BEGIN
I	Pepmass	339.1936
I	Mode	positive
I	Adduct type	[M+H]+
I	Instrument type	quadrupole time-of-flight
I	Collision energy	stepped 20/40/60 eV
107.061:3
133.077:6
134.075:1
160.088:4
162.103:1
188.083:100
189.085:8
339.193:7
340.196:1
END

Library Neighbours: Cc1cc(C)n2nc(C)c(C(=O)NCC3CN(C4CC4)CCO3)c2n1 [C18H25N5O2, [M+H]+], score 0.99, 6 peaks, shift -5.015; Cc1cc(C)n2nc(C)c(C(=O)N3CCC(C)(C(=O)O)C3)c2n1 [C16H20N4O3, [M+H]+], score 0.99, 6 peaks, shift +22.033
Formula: C18H22N6O
Smiles: Cc1cc(C)n2nc(C)c(C(=O)N3CCCC(c4ccn[nH]4)C3)c2n1
